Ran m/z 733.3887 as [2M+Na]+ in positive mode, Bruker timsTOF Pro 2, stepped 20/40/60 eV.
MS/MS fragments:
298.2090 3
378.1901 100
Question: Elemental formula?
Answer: C19H25N5O2
Question: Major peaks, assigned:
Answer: 378.1901 C19H25N5NaO2+
Question: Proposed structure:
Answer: Cc1[nH]ccc1C(=O)NCC1CCC(=O)N(C2CC2)C1c1nccn1C
